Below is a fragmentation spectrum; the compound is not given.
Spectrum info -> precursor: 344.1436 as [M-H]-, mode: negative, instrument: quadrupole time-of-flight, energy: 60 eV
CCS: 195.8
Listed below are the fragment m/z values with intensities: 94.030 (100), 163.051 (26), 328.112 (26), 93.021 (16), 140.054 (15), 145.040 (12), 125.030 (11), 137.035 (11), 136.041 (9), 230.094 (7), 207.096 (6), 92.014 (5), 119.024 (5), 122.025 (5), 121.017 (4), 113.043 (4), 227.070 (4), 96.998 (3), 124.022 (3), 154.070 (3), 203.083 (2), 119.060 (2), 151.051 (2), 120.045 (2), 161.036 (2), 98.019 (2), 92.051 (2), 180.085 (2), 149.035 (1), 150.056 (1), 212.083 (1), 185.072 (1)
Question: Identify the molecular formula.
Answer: C18H23N3O2S
Question: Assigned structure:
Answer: n1cccc(C(=O)N2CCC(c3nc(C(C)(C)C)cs3)CC2)c1O
